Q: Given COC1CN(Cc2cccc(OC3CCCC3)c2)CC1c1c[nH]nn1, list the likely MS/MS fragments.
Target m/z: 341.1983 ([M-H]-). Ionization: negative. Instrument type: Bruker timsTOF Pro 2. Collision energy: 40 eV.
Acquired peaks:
# > 30 %
94.0406 [C4H4N3-] / 106.0428 [C5H4N3-] / 107.0497 [C7H7O-] / 133.0524 [C6H5N4-] / 135.0680 [C6H7N4-] / 165.0775 [C7H9N4O-] / 241.1095 [C13H13N4O-] / 273.1363 [C14H17N4O2-] / 341.1992 [C19H25N4O2-]
# 5–30 %
118.0309 [C7H4NO-] / 134.0603 [C8H8NO-] / 167.0937 [C7H11N4O-]
CCS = 184.5
